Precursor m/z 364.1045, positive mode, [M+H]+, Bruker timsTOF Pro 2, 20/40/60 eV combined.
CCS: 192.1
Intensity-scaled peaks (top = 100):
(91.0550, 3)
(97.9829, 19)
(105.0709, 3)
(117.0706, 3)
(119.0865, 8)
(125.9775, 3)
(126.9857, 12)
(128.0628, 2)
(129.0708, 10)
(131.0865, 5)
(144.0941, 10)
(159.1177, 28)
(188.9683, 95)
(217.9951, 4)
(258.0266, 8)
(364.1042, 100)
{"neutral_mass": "363.0963", "precursor_ion": "C18H22NO3S2+", "fragments": "258.0266 C10H12NO3S2+; 217.9951 C7H8NO3S2+; 188.9683 C6H5O3S2+; 159.1177 C12H15+; 144.0941 C11H12+; 131.0865 C10H11+; 129.0708 C10H9+; 119.0865 C9H11+", "formula": "C18H21NO3S2", "groups": "amide; benzene ring; pyrrolidine; thiophene", "smiles": "Cc1ccc(C2CCN(C(=O)c3ccc(S(C)(=O)=O)s3)C2)c(C)c1"}
